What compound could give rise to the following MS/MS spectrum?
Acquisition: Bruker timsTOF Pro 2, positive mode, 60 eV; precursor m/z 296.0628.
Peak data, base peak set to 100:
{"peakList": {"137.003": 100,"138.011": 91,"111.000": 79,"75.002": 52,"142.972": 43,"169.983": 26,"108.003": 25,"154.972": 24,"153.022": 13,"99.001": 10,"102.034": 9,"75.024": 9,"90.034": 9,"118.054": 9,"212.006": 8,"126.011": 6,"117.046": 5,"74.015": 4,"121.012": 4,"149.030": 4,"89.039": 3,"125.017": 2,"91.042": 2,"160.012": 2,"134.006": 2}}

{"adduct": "[M+H]+", "formula": "C13H14ClN3OS", "smiles": "CC(C)(C)C(=O)Nc1nnc(-c2ccc(Cl)cc2)s1"}
